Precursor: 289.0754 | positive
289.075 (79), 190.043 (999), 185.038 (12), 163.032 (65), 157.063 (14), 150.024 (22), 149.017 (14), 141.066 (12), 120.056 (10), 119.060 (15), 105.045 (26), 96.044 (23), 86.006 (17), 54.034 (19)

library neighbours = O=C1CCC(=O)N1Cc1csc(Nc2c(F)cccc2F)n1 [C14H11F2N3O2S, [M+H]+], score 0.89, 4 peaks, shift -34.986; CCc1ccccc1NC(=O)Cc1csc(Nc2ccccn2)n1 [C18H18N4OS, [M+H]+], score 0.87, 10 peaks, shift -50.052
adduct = [M+H]+
formula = C13H12N4O2S
fragments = 190.043 C9H8N3S+
groups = imide, pyridine, thiazole
smiles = O=C1CCC(=O)N1Cc1csc(Nc2ccccn2)n1
instrument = Orbitrap ID-X
collision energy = NCE 45%
